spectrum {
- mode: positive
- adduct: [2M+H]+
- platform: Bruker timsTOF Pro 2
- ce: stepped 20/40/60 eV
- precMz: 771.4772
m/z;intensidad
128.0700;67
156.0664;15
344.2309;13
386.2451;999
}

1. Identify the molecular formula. C22H31N3O3
2. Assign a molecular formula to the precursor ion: C44H63N6O6+
3. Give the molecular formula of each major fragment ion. 386.2451 C22H32N3O3+; 128.0700 C6H10NO2+
4. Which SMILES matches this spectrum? CC(=O)N1CC(O)CC1C(=O)N1CCC2(CCN(Cc3ccccc3)CC2)C1
5. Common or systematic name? 1-[(2R,4S)-2-{8-benzyl-2,8-diazaspiro[4.5]decane-2-carbonyl}-4-hydroxypyrrolidin-1-yl]ethan-1-one
